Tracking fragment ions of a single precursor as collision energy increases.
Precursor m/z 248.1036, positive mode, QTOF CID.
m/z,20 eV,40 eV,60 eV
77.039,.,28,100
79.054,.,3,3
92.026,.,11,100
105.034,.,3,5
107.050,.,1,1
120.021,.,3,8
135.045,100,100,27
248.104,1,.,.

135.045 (C8H7O2+) is most intense at low collision energy but is overtaken by 92.026 (C4H2N3+) at high collision energy.
1. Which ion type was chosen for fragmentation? [M+H]+
2. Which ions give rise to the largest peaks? 135.045 C8H7O2+, 92.026 C4H2N3+, 77.039 C6H5+
3. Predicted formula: C12H13N3O3
4. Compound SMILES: CCc1nonc1NC(=O)c1ccccc1OC
